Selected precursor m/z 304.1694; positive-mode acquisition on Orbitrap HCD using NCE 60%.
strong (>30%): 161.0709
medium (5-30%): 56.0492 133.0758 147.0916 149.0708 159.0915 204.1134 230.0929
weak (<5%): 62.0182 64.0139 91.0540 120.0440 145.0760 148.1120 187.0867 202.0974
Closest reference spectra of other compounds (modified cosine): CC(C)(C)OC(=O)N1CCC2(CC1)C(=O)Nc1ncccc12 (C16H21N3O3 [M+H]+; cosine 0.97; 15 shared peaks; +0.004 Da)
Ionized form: [M+H]+
Candidate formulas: C13H22F5NO (-0.1 ppm), C21H21NO (-0.6 ppm), C8H20F3N7O2 (-3.1 ppm), C16H21F4N (+3.7 ppm); 10 CHNOPSFCl formulas within 5 ppm
Molecular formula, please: C21H21NO
Deduce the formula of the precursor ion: C21H22NO+
